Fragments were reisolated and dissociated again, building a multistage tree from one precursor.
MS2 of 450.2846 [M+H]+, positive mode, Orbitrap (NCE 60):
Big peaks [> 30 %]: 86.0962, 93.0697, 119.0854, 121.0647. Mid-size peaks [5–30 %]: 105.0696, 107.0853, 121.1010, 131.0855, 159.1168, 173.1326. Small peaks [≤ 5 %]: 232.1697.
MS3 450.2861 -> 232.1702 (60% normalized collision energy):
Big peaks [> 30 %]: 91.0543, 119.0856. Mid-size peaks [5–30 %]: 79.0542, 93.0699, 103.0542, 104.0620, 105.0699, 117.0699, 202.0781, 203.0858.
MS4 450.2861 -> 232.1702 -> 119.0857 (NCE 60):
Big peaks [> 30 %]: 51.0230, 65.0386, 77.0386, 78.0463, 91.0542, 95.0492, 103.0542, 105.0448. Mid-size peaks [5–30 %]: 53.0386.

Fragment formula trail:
C25H40NO6+ -(C10H18O5)-> C15H22NO+ -(C6H11NO)-> C9H11+
{"formula": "C25H39NO6", "np_class": "Alkaloids / Pseudoalkaloids", "smiles": "COC(=O)C=CC(O)C(O)CCC(C)=CC1C=C(C)C(C)C2C(CC(C)C)NC(=O)C12O", "name": "Amiaspochalasin I", "main_family": "Trichocomaceae"}
